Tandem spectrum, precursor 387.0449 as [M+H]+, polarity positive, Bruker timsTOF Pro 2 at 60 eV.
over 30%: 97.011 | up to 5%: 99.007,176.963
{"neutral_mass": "386.0371", "precursor_ion": "C15H17Cl2N4O2S+", "fragments": "97.011 C5H5S+", "formula": "C15H16Cl2N4O2S", "rdbe": "9", "groups": "amide; tertiary amine; piperazine; thiophene; aryl chloride", "smiles": "Clc1cnn(CC(=O)N2CCN(Cc3cccs3)CC2)c(=O)c1Cl"}
